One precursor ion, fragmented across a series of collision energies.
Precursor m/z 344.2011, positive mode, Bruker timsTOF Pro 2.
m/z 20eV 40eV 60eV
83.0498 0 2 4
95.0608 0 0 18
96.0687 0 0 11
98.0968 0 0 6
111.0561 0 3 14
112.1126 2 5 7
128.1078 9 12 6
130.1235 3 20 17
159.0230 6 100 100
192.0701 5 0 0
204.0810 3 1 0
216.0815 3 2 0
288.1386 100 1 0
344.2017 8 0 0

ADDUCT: [M+H]+
FRAGMENTS: 288.1386 C12H22N3O3S+, 130.1235 C7H16NO+, 128.1078 C7H14NO+, 96.0687 C5H8N2+, 95.0608 C5H7N2+
FORMULA: C16H29N3O3S
SMILES: CCN(CC1CCOC1)S(=O)(=O)c1c(C)nn(C(C)(C)C)c1C
NAME: 1-tert-butyl-N-ethyl-3,5-dimethyl-N-[(oxolan-3-yl)methyl]-1H-pyrazole-4-sulfonamide
